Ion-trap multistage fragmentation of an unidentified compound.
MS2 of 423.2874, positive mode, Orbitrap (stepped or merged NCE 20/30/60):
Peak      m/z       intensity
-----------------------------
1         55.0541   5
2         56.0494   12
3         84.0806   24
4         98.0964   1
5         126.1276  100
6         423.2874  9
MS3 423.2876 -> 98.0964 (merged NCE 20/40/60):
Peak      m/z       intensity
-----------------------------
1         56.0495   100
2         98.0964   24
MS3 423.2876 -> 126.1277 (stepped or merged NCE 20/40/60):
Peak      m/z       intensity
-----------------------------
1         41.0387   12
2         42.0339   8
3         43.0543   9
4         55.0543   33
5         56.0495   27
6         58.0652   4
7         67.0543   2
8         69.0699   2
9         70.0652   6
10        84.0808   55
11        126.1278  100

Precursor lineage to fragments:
C24H35N6O+ -(C18H23N5O)-> C6H12N+
C24H35N6O+ -(C16H19N5O)-> C8H16N+
- Precursor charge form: [M+H]+
- Which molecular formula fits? C24H34N6O
- Enter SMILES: c1cc(C(=O)Nc2ccncc2)nc(N2CCCN(C3CCN(C(C)C)CC3)CC2)c1
